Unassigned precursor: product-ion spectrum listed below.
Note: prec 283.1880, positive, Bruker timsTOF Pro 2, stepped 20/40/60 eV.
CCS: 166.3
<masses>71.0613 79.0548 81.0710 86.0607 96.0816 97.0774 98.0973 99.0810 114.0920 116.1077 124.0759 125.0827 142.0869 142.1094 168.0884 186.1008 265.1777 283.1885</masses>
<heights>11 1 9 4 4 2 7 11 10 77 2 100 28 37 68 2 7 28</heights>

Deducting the [M+H]+ adduct from the precursor gives 283.1880 - 1.0073 = 282.1807 Da.
Got 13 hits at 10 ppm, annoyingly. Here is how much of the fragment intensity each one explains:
C12H22N6O2 +1.1 ppm, 100%
C10H27N4O3P -4.8 ppm, 61%
C10H21F3N6 +9.7 ppm, 43%
Scoring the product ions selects C12H22N6O2 (mass error +1.1 ppm, RDBE 5).
My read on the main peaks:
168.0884 C6H10N5O+, loss of C6H13NO
142.1094 C5H12N5+, loss of C7H11NO2
142.0869 C7H12NO2+, loss of C5H11N5
125.0827 C5H9N4+, loss of C7H14N2O2
116.1077 C6H14NO+, loss of C6H9N5O
Annotation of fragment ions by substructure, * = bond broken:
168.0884 *C(=O)NCc1nnc(N(C)C)[nH]1
142.1094 *NCc1nnc(N(C)C)[nH]1
142.0869 *C(=O)N1CCCC1(C)CO
125.0827 *Cc1nnc(N(C)C)[nH]1
These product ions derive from CN(C)c1nnc(CNC(=O)N2CCCC2(C)CO)[nH]1, molecular formula C12H22N6O2.
